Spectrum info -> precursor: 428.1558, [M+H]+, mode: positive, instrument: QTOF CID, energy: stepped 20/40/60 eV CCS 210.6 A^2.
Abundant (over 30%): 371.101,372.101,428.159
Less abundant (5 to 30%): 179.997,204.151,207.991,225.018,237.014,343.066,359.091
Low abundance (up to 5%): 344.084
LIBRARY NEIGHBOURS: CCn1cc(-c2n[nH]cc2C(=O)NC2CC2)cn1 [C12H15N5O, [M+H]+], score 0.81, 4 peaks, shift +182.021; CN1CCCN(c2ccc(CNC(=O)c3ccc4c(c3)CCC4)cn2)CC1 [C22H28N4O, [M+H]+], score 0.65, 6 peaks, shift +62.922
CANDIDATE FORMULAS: C17H31Cl2F4NS (-1.2 ppm), C17H30FNO6S2 (-3.1 ppm), C21H25N5OS2 (-3.6 ppm), C13H18F5N9O2 (-4.3 ppm), C17H31ClNO7P (-9.7 ppm); 180 CHNOPSFCl formulas within 10 ppm
FORMULA: C21H25N5OS2
NAME: 4-methyl-N-{[6-(4-methyl-1,4-diazepan-1-yl)pyridin-3-yl]methyl}-2-(thiophen-3-yl)-1,3-thiazole-5-carboxamide
SMILES: Cc1nc(-c2ccsc2)sc1C(=O)NCc1ccc(N2CCCN(C)CC2)nc1
